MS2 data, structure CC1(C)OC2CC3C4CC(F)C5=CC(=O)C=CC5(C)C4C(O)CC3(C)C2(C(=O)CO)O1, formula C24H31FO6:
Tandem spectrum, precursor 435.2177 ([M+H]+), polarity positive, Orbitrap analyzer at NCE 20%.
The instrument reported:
picco 321.1481: 100 C21H21O3+
picco 223.1114: 74 C16H15O+
picco 339.1588: 58 C21H23O4+
picco 225.1272: 56 C16H17O+
picco 263.1422: 54
picco 303.1379: 46 C21H19O2+
picco 171.0800: 44 C12H11O+
picco 275.1428: 43
picco 261.1267: 40
picco 197.0955: 38 C14H13O+
picco 279.1375: 37 C19H19O2+
picco 293.1534: 36 C20H21O2+
picco 121.0644: 31 C8H9O+
picco 155.0699: 30 C8H11O3+
picco 213.1271: 26 C15H17O+
picco 237.1272: 25 C17H17O+
picco 249.1271: 23
picco 235.1116: 20
picco 115.0387: 19 C5H7O3+
